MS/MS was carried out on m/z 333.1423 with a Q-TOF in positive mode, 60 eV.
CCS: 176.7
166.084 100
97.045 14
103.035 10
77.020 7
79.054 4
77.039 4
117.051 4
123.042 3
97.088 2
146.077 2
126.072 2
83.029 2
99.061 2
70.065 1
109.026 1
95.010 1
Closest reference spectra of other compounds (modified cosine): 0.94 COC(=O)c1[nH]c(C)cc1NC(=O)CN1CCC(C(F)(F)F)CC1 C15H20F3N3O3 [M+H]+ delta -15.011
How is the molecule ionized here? [M+H]+
Monoisotopic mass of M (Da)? 332.1348
Candidate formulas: C10H25FN4O3S2 (-0.6 ppm), C15H19F3N2O3 (+0.7 ppm), C10H23ClF2N6S (-3.4 ppm), C17H26ClFOS (-8.0 ppm), C13H27ClFO4P (+9.2 ppm); 60 CHNOPSFCl formulas within 10 ppm
Determine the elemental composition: C15H19F3N2O3
Substructure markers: 77.039 = phenyl
Structure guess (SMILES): COc1ccc(O)c(NC(=O)CN2CCC(C(F)(F)F)CC2)c1
